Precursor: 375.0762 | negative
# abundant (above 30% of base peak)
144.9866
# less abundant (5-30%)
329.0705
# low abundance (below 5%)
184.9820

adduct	[M+HCOO]-
candidate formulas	C14H16ClFN2O4 (-0.8 ppm), C11H17ClF2N2O5 (-4.3 ppm), C10H20ClN2O6P (+9.8 ppm); 84 CHNOPSFCl formulas within 10 ppm
formula	C14H16ClFN2O4
precursor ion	C15H17ClFN2O6-
fragments	329.0705 C14H15ClFN2O4-; 184.9820 C8H3ClFO2-; 144.9866 C6H3ClFO-
groups	amide; methoxy; benzene ring; pyrrolidine; aryl fluoride; aryl chloride
smiles	COC1CC(C(N)=O)N(C(=O)COc2ccc(F)c(Cl)c2)C1
name	(2S,4S)-1-[2-(3-chloro-4-fluorophenoxy)acetyl]-4-methoxypyrrolidine-2-carboxamide
instrument	Bruker timsTOF Pro 2
collision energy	20 eV
ccs	183.5
